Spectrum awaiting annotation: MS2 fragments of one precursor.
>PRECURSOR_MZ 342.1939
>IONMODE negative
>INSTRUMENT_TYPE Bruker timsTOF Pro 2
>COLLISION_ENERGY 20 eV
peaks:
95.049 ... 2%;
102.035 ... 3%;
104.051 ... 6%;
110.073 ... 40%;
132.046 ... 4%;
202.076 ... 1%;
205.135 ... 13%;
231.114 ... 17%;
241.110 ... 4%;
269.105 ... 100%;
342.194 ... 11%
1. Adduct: [M-H]-
2. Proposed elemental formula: C18H25N5O2
3. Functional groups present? amide; urea; benzene ring; pyrazole
4. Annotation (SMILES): CCN(CC)C(=O)C(NC(=O)Nc1cc(C)nn1C)c1ccccc1
